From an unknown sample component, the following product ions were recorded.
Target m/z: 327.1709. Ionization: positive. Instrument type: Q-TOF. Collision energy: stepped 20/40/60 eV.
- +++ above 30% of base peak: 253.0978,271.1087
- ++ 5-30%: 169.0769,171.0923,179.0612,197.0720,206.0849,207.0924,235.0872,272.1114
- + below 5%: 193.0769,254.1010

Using [M+H]+, the arithmetic 327.1709 - 1.0073 gives 326.1636 Da for M.
Within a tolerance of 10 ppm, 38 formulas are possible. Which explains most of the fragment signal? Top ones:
C19H22N2O3 +1.8 ppm, 90%
C9H20F2N8O3 +3.0 ppm, 88%
C11H26N4O5S +3.8 ppm, 82%
C13H23N6O2P +4.9 ppm, 78%
Rather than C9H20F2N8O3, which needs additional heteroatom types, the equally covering C19H22N2O3 is selected (+1.8 ppm, RDBE 10).
The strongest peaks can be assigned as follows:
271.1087 C15H15N2O3+, loss of butene (C4H8)
253.0978 C15H13N2O2+, loss of C4H10O
207.0924 C14H11N2+, loss of C5H12O3
197.0720 C12H9N2O+, loss of C7H14O2
179.0612 C12H7N2+, loss of C7H16O3
171.0923 C11H11N2+, loss of C8H12O3
169.0769 C11H9N2+, loss of C8H14O3
Result: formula C19H22N2O3, SMILES CC(C)(C)OC(=O)CCC(=O)Nc1ccccc1-c1ccncc1
